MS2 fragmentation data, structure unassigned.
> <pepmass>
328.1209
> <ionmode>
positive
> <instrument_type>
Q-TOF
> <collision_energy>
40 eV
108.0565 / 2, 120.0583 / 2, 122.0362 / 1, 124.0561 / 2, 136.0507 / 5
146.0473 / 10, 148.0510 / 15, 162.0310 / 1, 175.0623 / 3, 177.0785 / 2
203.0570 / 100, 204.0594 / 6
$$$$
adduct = [M+H]+
fragments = 203.0570 C9H7N4O2+
formula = C16H14FN5O2
rdbe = 12
smiles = Cc1ccc(F)c(NC(=O)c2cnn(-c3ccc(=O)[nH]n3)c2C)c1
